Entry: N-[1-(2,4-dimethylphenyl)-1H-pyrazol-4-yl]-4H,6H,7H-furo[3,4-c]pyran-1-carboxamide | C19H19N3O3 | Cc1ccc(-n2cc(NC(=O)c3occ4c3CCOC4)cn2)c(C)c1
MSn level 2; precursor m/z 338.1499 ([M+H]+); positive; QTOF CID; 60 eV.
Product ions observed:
strong (>30%): 121.029 [C7H5O2+]
medium (5-30%): 65.039 [C5H5+] 93.034 [C6H5O+] 117.058 151.040 [C8H7O3+]
weak (<5%): 77.039 [C6H5+] 79.055 [C6H7+] 105.070 [C8H9+] 132.080
CCS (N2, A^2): 190.2
